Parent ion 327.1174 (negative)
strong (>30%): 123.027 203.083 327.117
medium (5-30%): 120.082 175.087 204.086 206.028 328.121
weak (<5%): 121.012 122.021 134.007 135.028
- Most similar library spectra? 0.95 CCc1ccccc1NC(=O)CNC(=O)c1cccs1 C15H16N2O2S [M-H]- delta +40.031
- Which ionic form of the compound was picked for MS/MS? [M-H]-
- Predicted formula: C18H20N2O2S
- From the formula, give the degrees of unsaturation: 10
- Name: 2-({4H,5H,6H-cyclopenta[b]thiophen-2-yl}formamido)-N-(2-ethylphenyl)acetamide
- Annotated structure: CCc1ccccc1NC(=O)CNC(=O)c1cc2c(s1)CCC2
- Instrument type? Bruker timsTOF Pro 2
- Energy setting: 20/40/60 eV combined
- Collision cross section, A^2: 184.8
